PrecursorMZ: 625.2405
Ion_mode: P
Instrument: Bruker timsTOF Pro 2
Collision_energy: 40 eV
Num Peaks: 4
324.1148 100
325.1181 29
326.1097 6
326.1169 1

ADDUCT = [2M+Na]+
FORMULA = C16H19N3OS
PRECURSOR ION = C32H38N6NaO2S2+
RDBE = 9
